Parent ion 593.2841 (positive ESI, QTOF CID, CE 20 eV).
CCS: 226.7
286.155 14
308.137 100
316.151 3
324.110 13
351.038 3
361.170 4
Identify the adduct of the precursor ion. [2M+Na]+
Q: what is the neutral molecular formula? C16H19N3O2
